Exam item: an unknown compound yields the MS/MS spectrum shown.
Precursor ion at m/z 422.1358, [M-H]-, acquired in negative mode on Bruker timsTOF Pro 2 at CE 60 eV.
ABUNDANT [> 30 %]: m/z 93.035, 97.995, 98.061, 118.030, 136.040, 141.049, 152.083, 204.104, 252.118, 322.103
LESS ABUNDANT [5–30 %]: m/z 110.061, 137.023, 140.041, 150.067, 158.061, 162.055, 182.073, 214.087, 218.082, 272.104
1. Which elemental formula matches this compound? C20H23F2N3O3S
2. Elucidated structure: CC(C)c1csc(NC(=O)C2CCCN(C(=O)c3ccccc3OC(F)F)C2)n1
